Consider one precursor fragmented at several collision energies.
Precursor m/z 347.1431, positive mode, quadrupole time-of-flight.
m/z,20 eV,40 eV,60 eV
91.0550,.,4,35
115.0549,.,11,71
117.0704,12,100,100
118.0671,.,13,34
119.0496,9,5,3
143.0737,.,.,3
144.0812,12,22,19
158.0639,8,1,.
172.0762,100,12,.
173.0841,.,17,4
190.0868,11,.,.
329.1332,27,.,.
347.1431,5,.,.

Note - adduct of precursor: [M+H]+
For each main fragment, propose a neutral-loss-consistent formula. 329.1332 C18H21N2O2S+; 173.0841 C11H11NO+; 172.0762 C11H10NO+; 144.0812 C10H10N+; 118.0671 C5H12NS+; 91.0550 C7H7+
Based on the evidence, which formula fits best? C18H22N2O3S
Translate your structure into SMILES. Cc1ccc(-c2nc(CS(=O)CC(=O)NC3CCCC3)co2)cc1
